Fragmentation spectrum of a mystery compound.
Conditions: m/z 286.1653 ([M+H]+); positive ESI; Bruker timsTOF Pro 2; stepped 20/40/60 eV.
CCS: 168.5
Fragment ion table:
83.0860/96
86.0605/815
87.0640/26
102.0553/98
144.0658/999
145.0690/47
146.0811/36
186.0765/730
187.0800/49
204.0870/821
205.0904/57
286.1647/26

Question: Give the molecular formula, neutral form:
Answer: C14H23NO5
Question: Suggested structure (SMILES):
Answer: O=C(O)CC1COCCN1C(=O)COC1CCCCC1
